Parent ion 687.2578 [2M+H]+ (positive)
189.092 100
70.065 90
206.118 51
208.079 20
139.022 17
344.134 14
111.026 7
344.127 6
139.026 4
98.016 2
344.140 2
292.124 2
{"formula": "C19H21NO3S", "fragments": "208.079 C11H14NOS+; 206.118 C12H16NO2+; 189.092 C12H13O2+; 139.022 C7H7OS+; 70.065 C4H8N+", "groups": "amide, benzene ring, pyrrolidine, thiophene", "smiles": "O=C(CCc1ccsc1)N1CCCC1c1cccc2c1OCCO2", "instrument": "Bruker timsTOF Pro 2", "collision_energy": "60 eV", "ccs": "252.6"}
